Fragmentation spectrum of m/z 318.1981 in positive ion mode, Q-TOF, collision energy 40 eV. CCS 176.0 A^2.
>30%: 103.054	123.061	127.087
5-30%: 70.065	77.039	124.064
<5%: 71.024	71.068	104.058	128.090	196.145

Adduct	[M+H]+
Candidate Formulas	C18H24FN3O (+1.5 ppm), C17H29ClFNO (-4.2 ppm), C13H27N5O2S (+7.2 ppm); 16 CHNOPSFCl formulas within 10 ppm
Formula	C18H24FN3O
Diagnostic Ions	77.039 = phenyl
Smiles	CC(c1ccccc1F)N(Cc1nnc(C(C)(C)C)o1)C1CC1
